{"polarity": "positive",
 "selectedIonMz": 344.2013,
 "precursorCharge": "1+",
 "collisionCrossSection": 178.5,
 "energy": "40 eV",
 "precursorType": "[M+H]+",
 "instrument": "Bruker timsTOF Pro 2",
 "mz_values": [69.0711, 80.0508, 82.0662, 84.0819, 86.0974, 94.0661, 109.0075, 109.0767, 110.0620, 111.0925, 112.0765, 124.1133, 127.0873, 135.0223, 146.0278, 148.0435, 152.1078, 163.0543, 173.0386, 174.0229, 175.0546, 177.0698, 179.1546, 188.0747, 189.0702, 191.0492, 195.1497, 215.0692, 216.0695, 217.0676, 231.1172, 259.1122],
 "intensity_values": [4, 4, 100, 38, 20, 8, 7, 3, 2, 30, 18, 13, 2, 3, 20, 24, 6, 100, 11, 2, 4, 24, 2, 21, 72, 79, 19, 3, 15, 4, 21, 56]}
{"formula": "C16H29N3O3S", "smiles": "C=CCC(C)NC(=O)C1CCN(S(=O)(=O)N2CCCCC2)CC1"}
